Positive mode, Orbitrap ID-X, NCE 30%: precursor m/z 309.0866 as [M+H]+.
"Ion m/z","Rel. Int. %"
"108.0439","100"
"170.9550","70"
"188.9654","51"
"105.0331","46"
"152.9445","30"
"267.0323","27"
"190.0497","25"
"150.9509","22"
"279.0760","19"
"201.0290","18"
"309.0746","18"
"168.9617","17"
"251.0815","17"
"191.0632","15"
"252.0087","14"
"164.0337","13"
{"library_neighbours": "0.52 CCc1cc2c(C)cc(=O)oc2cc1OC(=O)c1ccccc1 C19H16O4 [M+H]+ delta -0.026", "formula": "C17H12N2O4"}
